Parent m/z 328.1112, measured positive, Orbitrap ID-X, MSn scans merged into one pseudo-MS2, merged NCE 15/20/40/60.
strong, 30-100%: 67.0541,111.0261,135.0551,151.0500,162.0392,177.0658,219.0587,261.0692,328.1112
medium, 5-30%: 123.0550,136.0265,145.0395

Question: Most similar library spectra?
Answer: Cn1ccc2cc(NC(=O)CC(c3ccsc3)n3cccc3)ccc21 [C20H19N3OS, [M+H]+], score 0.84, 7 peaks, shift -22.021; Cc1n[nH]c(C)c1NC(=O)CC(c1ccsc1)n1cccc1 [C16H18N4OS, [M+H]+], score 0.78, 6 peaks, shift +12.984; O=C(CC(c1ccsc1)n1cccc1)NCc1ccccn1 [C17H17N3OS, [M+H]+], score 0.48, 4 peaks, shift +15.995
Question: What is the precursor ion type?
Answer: [M+H]+
Question: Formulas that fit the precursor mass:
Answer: C16H19ClFNO3 (+0.5 ppm), C17H17N3O2S (-0.7 ppm), C12H20F3N3S2 (-3.5 ppm); 29 CHNOPSFCl formulas within 5 ppm
Question: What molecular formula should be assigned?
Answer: C17H17N3O2S
Question: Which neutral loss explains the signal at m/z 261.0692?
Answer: C4H5N
Question: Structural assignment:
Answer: COc1ccc(NC(=O)CC(c2ccsc2)n2cccc2)cn1
